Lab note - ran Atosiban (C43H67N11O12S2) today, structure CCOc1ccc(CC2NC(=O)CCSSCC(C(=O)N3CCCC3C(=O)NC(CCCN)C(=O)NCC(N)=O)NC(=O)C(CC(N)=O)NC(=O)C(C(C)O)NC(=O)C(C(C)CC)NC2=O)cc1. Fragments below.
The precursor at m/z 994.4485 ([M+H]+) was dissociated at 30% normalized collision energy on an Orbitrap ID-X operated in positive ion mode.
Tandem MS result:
#ProductMz|Relative intensity|Annotation
70.0648|0.27|C4H8N+
86.0963|0.27|C5H12N+
115.0868|0.23|
212.1400|1.00|
286.1870|0.23|C12H24N5O3+
